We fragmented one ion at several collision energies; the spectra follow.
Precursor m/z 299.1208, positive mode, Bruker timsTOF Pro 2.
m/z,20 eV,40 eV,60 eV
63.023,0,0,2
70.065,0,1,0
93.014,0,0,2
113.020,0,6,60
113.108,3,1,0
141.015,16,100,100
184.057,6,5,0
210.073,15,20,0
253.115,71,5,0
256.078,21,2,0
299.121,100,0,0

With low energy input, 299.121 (C14H17F2N2O3+) is the prominent product ion; with high energy input, 141.015 (C7H3F2O+) is.
What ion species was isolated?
[M+H]+
Fragment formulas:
256.078 C12H12F2NO3+; 253.115 C13H15F2N2O+; 210.073 C11H10F2NO+; 141.015 C7H3F2O+; 113.020 C6H3F2+
Anyone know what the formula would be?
C14H16F2N2O3
Structural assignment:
CC(C(=O)O)N1CCN(C(=O)c2c(F)cccc2F)CC1
